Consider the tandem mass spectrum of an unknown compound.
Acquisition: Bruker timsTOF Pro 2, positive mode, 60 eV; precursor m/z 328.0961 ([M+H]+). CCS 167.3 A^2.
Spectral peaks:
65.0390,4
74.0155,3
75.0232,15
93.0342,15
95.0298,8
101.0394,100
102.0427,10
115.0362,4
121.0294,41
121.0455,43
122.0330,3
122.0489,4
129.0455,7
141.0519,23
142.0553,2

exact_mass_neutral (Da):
327.0882
What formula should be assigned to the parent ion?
C16H14F4NO2+
For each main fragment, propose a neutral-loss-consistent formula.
121.0294 C7H5O2+, 75.0232 C6H3+, 74.0155 C6H2+, 65.0390 C5H5+
Which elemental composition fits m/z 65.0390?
C5H5+
Seeing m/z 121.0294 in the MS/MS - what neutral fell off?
C9H9F4N
Composition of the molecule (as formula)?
C16H13F4NO2
What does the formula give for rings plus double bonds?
9
Please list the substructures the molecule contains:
amide, benzene ring, aryl fluoride
Connectivity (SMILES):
CC(NC(=O)c1ccccc1OC(F)F)c1ccc(F)cc1F
